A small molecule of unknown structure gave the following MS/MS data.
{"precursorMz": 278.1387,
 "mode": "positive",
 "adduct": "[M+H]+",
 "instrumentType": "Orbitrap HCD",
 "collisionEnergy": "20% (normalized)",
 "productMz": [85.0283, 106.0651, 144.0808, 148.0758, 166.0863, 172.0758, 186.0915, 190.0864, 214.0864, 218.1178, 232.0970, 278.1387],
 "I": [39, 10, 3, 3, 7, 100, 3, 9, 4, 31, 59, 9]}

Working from [M+H]+: M = 278.1387 - 1.0073 = 277.1314 Da.
Within 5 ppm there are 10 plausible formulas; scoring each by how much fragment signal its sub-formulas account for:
C15H19NO4 +0.1 ppm, 99%
C13H21F2NOS +0.8 ppm, 26%
C8H19N7O2S -2.4 ppm, 18%
C10H20ClN5O2 +3.1 ppm, 54%
C9H20N5O3P +3.8 ppm, 99%
Rather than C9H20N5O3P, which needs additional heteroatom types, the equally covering C15H19NO4 is selected (+0.1 ppm, RDBE 7).
Fragment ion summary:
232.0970 C13H14NO3+, loss of ethanol (C2H6O)
218.1178 C13H16NO2+, loss of acetic acid (C2H4O2)
214.0864 C13H12NO2+, loss of C2H8O2
190.0864 C11H12NO2+, loss of C4H8O2
172.0758 C11H10NO+, loss of C4H10O3
166.0863 C9H12NO2+, loss of C6H8O2
148.0758 C9H10NO+, loss of C6H10O3
106.0651 C7H8N+, loss of C8H12O4
85.0283 C4H5O2+, loss of C11H15NO2
Fragment-to-structure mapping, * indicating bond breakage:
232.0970 *C1CC1C(=O)Nc1ccc(CCC(=O)O)cc1
218.1178 *Cc1ccc(NC(=O)C2CC2OCC)cc1
214.0864 *C(=O)CCc1ccc(NC(=O)C2CC2*)cc1
172.0758 *Cc1ccc(NC(=O)C2CC2*)cc1
In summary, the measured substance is CCOC1CC1C(=O)Nc1ccc(CCC(=O)O)cc1, of composition C15H19NO4.
